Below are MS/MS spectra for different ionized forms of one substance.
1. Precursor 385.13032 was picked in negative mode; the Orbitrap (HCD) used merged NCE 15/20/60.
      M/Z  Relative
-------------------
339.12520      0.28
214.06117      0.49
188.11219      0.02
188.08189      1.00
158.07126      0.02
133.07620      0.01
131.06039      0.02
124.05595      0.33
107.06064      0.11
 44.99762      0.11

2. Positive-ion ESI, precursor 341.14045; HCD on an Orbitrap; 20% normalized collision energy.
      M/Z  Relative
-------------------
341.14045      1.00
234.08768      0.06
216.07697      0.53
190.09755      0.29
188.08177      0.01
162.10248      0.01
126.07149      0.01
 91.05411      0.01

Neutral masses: 340.1321 from 385.13032 as [M+HCOO]-, 340.1332 from 341.14045 as [M+H]+.
- Neutral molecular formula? C18H17FN4O2
- Identify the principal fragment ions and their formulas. from the [M+H]+ precursor, 216.07697 C11H10N3O2+, 190.09755 C10H12N3O+
- Connectivity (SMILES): Cc1ccn2c(=O)c(NC(=O)Nc3ccc(C)c(F)c3)c(C)nc2c1
